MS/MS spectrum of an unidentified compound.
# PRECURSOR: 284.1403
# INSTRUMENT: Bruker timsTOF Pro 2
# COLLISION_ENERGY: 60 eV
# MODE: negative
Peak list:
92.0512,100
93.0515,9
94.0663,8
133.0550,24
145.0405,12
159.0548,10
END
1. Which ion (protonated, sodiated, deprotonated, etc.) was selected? [M-H]-
2. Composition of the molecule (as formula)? C16H19N3O2
3. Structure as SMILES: CC(=O)Nc1cccc(C(=O)NCc2ccc(C)n2C)c1
